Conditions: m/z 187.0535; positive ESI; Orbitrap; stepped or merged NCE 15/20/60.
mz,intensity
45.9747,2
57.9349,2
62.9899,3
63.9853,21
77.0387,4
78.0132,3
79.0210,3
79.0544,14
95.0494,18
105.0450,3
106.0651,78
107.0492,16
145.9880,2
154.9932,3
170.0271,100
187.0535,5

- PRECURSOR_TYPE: [M+H]+
- Losses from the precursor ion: H3N (ammonia) to 170.0271
- Suggest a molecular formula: C7H10N2O2S
- What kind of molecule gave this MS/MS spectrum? Benzenoids > Benzene and substituted derivatives > Benzenesulfonamides
- Propose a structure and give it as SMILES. NCc1ccc(S(N)(=O)=O)cc1
- Which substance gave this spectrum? mafenide
